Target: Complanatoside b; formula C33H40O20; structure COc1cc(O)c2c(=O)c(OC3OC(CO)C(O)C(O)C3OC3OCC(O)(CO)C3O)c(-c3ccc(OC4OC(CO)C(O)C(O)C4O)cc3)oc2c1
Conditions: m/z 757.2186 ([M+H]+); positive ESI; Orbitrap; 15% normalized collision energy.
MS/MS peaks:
{463.1225, 100} <C22H23O11+>
{301.0707, 32} <C16H13O6+>
{133.0488, 5} <C5H9O4+>
{115.0383, 4} <C5H7O3+>
